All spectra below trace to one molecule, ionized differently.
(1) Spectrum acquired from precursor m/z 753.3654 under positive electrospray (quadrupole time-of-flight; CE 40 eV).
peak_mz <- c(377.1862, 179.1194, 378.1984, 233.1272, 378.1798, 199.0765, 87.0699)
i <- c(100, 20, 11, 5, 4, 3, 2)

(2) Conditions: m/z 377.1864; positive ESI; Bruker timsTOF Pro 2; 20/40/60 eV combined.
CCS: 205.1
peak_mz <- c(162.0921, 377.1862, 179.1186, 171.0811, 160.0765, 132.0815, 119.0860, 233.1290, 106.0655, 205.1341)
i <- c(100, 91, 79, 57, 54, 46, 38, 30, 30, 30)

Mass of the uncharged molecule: 376.1791 from 753.3654 as [2M+H]+; 376.1791 from 377.1864 as [M+H]+.
formula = C23H24N2O3
fragments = from the [2M+H]+ precursor, 377.1862 C23H25N2O3+, 233.1272 C13H17N2O2+, 179.1194 C10H15N2O+
smiles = CC(Oc1cccc2ccccc12)C(=O)Nc1ccc(CC(=O)N(C)C)cc1
